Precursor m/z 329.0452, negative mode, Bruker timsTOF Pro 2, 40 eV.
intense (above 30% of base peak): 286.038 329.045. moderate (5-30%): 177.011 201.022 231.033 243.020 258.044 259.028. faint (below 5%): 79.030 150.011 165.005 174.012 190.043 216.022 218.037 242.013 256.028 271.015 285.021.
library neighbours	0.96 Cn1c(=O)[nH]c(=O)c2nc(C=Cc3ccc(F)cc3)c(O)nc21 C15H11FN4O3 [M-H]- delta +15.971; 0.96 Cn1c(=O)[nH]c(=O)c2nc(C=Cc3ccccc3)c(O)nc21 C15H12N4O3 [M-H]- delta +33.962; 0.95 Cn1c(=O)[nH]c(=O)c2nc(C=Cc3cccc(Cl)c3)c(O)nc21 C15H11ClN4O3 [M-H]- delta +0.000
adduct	[M-H]-
candidate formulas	C15H11ClN4O3 (+1.5 ppm), C9H13ClF2N4O5 (-5.4 ppm), C24H10S (+6.5 ppm), C10H13F3N2O5S (+8.3 ppm); 104 CHNOPSFCl formulas within 10 ppm
formula	C15H11ClN4O3
smiles	Cn1c(=O)[nH]c(=O)c2nc(C=Cc3ccc(Cl)cc3)c(O)nc21
